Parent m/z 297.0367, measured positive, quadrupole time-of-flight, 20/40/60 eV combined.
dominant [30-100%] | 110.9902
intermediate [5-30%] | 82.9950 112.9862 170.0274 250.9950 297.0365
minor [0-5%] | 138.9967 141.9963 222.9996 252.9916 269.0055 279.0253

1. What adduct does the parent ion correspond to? [M+H]+
2. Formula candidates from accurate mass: C10H12ClF2N2O2P (+0.4 ppm), C8H9FN2O9 (+0.7 ppm), C12H12N2O3S2 (+1.7 ppm), C7H4F4N6O3 (+4.5 ppm); 74 CHNOPSFCl formulas within 10 ppm
3. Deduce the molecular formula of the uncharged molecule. C12H12N2O3S2
4. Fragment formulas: 250.9950 C10H7N2O2S2+, 170.0274 C7H8NO2S+, 110.9902 C5H3OS+, 82.9950 C4H3S+
5. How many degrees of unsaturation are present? 8
6. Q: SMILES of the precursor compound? C(C)OC(=O)c1csc(CNC(=O)c2ccsc2)n1
